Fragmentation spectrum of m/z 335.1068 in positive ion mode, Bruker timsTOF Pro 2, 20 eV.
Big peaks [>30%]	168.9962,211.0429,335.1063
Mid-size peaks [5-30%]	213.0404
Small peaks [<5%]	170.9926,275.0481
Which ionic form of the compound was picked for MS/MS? [M+H]+. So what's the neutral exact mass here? 334.0987. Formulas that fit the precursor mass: C13H19FN2O5S (-1.0 ppm), C16H18N2O4S (+2.4 ppm), C14H20FO6P (+4.1 ppm), C12H22F3O3PS (+4.7 ppm), C11H19ClN6O2S (+4.9 ppm); 89 CHNOPSFCl formulas within 10 ppm. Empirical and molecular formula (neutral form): C16H18N2O4S. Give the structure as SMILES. S(=O)(=O)(CCC)c1ccccc1C(=O)Nc1ccc(OC)nc1.
